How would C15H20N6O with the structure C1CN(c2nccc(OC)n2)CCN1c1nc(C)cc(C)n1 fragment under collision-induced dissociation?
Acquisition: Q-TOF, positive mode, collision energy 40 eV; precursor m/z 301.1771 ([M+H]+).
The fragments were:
<peaks>
178.098 : 10 C9H12N3O+
176.119 : 9 C10H14N3+
152.082 : 77 C7H10N3O+
150.103 : 100 C8H12N3+
137.059 : 4
124.088 : 8 C6H10N3+
123.092 : 5
109.040 : 10 C5H5N2O+
107.061 : 10 C6H7N2+
96.045 : 5
95.061 : 12 C5H7N2+
83.061 : 5 C4H7N2+
</peaks>
Ion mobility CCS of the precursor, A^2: 175.9
